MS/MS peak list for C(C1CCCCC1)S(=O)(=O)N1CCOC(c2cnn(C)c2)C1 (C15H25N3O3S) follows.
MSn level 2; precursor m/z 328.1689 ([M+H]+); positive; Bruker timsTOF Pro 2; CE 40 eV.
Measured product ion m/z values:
83.0617; 5.3 = C4H7N2+ | 86.0611; 4.5 = C4H8NO+ | 95.0619; 11.1 = C5H7N2+ | 107.0612; 12.9 = C6H7N2+ | 109.0769; 18.9 = C6H9N2+ | 111.0565; 16.4 = C5H7N2O+ | 123.0814; 18.1 | 125.0718; 16.1 = C6H9N2O+ | 136.0878; 100.0 = C7H10N3+ | 166.0982; 7.5 = C8H12N3O+ | 167.1062; 52.0 | 168.1132; 26.6 = C8H14N3O+
CCS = 181.9
